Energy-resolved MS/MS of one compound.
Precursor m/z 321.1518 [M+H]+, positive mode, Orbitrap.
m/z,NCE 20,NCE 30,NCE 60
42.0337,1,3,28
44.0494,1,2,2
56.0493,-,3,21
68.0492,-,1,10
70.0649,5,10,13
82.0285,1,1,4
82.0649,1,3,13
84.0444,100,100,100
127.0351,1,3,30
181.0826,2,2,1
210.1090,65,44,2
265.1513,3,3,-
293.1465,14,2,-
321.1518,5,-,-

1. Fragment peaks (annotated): 210.1090 C12H14F2N+, 127.0351 C7H5F2+, 84.0444 C4H6NO+, 82.0649 C5H8N+, 70.0649 C4H8N+, 56.0493 C3H6N+, 42.0337 C2H4N+
2. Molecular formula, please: C16H18F2N4O
3. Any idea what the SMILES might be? Cn1cc(C(=O)N2CCC(Cc3ccc(F)c(F)c3)CC2)nn1
